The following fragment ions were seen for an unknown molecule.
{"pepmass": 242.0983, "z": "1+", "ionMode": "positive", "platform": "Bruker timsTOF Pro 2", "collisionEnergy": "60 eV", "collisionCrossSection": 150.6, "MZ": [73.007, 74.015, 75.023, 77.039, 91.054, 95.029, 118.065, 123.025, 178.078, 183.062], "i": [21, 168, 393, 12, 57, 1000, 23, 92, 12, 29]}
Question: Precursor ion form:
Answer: [M+H-CH3OH]+
Question: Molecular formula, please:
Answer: C16H16FNO2
Question: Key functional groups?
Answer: amide, methoxy, benzene ring, aryl fluoride
Question: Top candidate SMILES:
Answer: COCc1cccc(CNC(=O)c2ccc(F)cc2)c1
